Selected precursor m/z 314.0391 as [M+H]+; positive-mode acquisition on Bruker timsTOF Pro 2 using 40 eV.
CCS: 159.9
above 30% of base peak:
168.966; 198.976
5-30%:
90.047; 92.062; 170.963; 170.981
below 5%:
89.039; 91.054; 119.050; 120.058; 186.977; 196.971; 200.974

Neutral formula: C13H16BrNO3
Tentative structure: COc1ccc(Br)cc1CN1CCCC1C(=O)O
What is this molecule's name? 1-[(5-bromo-2-methoxyphenyl)methyl]pyrrolidine-2-carboxylic acid
